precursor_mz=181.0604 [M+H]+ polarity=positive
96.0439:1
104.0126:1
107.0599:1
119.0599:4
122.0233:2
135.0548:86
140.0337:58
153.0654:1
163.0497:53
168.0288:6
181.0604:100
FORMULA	C8H8N2O3
FRAGMENTS	163.0497 C8H7N2O2+, 135.0548 C7H7N2O+, 119.0599 C7H7N2+
SMILES	O=C(NC)c1cccc(C(=O)O)n1
INSTRUMENT	Orbitrap ID-X
COLLISION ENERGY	20% (normalized)
